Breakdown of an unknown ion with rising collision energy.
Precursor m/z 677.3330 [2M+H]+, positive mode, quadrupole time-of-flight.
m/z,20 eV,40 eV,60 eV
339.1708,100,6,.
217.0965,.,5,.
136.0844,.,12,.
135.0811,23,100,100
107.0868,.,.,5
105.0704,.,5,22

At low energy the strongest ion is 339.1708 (C20H23N2O3+), but at high energy 135.0811 (C9H11O+) outgrows it.
- Can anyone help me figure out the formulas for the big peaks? 339.1708 C20H23N2O3+, 135.0811 C9H11O+, 105.0704 C8H9+
- Predicted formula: C20H22N2O3
- What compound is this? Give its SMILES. COc1ccc(C)cc1CN(C)C(=O)CC1C(=O)Nc2ccccc21
- Which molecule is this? N-[(2-methoxy-5-methylphenyl)methyl]-N-methyl-2-(2-oxo-2,3-dihydro-1H-indol-3-yl)acetamide
